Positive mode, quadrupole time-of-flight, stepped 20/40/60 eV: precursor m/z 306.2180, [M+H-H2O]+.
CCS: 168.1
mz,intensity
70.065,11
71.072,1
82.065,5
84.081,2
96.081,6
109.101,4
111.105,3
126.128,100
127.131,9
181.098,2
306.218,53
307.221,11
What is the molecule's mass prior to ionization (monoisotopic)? 323.2209. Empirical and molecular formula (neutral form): C17H29N3O3. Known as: N-[3-(3,5-dimethyl-1,2-oxazol-4-yl)propyl]-2,2,6,6-tetramethylmorpholine-4-carboxamide. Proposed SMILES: Cc1noc(C)c1CCCNC(=O)N1CC(C)(C)OC(C)(C)C1.
